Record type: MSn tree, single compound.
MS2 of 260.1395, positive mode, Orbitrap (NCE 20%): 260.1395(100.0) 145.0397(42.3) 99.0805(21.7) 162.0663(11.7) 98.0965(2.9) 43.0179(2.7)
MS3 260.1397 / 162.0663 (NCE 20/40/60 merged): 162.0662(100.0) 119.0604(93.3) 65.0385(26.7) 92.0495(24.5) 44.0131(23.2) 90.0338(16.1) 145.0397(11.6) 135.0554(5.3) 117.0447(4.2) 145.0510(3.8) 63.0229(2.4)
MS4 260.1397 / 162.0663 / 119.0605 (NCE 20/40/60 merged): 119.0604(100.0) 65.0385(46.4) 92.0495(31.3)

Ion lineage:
C14H18N3O2+, minus C6H10O gives C8H8N3O+, minus CHNO gives C7H7N2+
- What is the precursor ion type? [M+H]+
- MolecularFormula: C14H17N3O2
- Structure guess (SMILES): c1cc(C(=O)NC2(C)CCOC2C)c2cn[nH]c2c1
